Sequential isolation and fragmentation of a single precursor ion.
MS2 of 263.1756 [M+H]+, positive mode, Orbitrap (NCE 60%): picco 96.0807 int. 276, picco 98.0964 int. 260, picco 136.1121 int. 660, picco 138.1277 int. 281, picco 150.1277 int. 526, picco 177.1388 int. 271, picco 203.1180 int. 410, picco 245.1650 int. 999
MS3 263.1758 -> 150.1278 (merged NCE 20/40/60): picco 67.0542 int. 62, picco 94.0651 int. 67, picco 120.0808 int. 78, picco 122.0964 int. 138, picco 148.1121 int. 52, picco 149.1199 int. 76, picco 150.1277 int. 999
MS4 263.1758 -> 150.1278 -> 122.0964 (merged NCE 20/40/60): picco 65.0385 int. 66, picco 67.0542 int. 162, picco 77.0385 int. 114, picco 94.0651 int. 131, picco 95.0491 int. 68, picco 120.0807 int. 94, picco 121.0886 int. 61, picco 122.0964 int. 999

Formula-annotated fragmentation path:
C15H23N2O2+ -(C5H7NO2)-> C10H16N+ -(C2H4)-> C8H12N+
- What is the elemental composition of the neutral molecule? C15H22N2O2
- What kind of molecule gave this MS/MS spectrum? Alkaloids and derivatives > Lupin alkaloids > Matrine alkaloids
- Report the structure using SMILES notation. O=C1C=CCC2C3CCC[N+]4([O-])CCCC(CN12)C34
- So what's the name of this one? Oxysophocarpine
